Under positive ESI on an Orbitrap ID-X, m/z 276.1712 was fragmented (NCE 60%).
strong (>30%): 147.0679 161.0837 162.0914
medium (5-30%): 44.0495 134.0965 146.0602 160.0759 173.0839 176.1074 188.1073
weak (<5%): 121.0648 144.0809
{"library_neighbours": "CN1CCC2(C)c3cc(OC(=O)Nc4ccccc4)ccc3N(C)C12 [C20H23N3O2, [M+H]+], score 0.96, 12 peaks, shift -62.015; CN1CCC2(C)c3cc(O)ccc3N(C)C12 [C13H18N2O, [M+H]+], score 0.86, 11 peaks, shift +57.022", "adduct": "[M+H]+", "formula": "C15H21N3O2", "fragments": "176.1074 C11H14NO+; 173.0839 C11H11NO+; 162.0914 C10H12NO+; 161.0837 C10H11NO+; 147.0679 C9H9NO+; 146.0602 C9H8NO+; 134.0965 C9H12N+; 44.0495 C2H6N+", "np_class": "Alkaloids > Tryptophan alkaloids", "smiles": "CNC(=O)Oc1ccc2c(c1)C1(C)CCN(C)C1N2C", "name": "physostigmine", "reported_from": "Physostigma venenosum, Streptomyces griseofuscus, Streptomyces albospinus"}
